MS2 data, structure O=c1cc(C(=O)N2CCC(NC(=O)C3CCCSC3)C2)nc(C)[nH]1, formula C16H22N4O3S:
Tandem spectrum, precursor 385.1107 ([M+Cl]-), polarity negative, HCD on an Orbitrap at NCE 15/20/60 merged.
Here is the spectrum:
# strong (over 30%)
349.1340 [C16H21N4O3S-]
# medium (5 to 30%)
221.1047 [C10H13N4O2-]	204.0779 [C10H10N3O2-]	109.0405 [C5H5N2O-]	101.0428 [C5H9S-]
# weak (up to 5%)
385.1101	315.1475 [C16H19N4O3-]	273.1239	144.0488 [C6H10NOS-]	68.0137 [C3H2NO-]	41.9981 [CNO-]
